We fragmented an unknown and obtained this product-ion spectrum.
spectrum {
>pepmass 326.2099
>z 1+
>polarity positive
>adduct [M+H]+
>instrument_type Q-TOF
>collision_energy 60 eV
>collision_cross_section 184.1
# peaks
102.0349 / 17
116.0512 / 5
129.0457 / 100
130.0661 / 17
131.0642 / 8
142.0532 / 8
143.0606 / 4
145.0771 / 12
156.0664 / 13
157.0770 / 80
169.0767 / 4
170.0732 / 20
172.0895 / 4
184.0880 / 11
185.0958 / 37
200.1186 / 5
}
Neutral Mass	325.2015
Formula	C17H23N7
Groups	tertiary amine; aniline nitrogen; nitrile; benzene ring; piperazine
Smiles	CC(C)(C)n1nnnc1CN1CCN(c2ccccc2C#N)CC1
